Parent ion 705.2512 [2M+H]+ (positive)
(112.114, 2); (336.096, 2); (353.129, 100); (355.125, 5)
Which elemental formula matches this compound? C15H20N4O4S
Structural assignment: O=c1[nH]c(=O)c2cc(S(=O)(=O)NCCC3CCCNC3)ccc2[nH]1
Instrument: Bruker timsTOF Pro 2
CE: 20/40/60 eV combined
Collision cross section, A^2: 254.1
